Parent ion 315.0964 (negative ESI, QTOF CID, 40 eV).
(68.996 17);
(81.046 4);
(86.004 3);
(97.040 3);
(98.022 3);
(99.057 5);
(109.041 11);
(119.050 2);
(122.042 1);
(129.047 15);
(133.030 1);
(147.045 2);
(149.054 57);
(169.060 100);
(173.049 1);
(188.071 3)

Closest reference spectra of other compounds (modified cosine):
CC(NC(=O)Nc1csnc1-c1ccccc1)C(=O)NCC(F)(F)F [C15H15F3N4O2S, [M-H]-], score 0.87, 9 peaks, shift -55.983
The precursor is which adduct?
[M-H]-
Formula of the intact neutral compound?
C14H15F3N2O3
Calculate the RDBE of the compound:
7
Chemical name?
2-[1-(2,3-dihydro-1-benzofuran-3-yl)-N-methylformamido]-N-(2,2,2-trifluoroethyl)acetamide
Any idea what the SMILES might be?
CN(CC(=O)NCC(F)(F)F)C(=O)C1COc2ccccc21
